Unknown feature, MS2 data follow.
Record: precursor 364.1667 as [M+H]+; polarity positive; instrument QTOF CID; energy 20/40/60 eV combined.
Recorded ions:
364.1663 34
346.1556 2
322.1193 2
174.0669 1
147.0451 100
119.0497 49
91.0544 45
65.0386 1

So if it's [M+H]+, the molecule itself is 364.1667 - 1.0073 = 363.1594 Da.
Accurate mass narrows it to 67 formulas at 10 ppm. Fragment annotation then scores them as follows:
C18H22FN3O4 0.0 ppm, 100%
C14H21N9OS +1.2 ppm, 100%
C19H26NO4P -1.4 ppm, 100%
C21H21N3O3 +3.1 ppm, 100%
Tie-break: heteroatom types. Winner C21H21N3O3 (+3.1 ppm, RDBE 13); runner-up C18H22FN3O4 needs more element kinds.
Fragment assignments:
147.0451 C9H7O2+, loss of C12H15N3O
119.0497 C8H7O+, loss of C13H15N3O2
91.0544 C7H7+, loss of C14H15N3O3; benzyl/tropylium
Compound: N-[(4-oxo-3,4-dihydroquinazolin-2-yl)methyl]-N-(propan-2-yl)-1,3-dihydro-2-benzofuran-5-carboxamide. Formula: C21H21N3O3. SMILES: CC(C)N(Cc1nc2ccccc2c(=O)[nH]1)C(=O)c1ccc2c(c1)COC2.
